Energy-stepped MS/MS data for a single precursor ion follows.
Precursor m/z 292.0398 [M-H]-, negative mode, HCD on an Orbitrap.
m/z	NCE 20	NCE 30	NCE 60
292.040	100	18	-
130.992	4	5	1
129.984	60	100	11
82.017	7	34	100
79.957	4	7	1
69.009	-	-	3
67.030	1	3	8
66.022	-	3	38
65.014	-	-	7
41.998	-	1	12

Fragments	129.984 C3H2N2O2S-; 66.022 C3H2N2-
Formula	C12H11N3O4S
Smiles	O=C(O)c1ccc2c(c1)CCN2S(=O)(=O)c1cnc[nH]1
